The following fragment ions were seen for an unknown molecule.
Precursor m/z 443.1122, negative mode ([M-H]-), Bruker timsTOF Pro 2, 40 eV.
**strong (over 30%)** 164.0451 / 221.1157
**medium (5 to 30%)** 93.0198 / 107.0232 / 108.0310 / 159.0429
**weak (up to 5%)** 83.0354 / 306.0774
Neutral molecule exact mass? 444.1191. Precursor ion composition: C17H18F3N6O3S-. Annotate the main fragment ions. 221.1157 C9H13N6O-; 159.0429 C8H6F3-; 108.0310 C3H2N5-. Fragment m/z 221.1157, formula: C9H13N6O-. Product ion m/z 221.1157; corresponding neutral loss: C8H5F3O2S. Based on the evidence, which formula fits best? C17H19F3N6O3S. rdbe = 10. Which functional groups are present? sulfonamide, benzene ring, trifluoromethyl. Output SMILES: CC(C)CC(NS(=O)(=O)Cc1cccc(C(F)(F)F)c1)c1nc(-c2nnc[nH]2)no1.
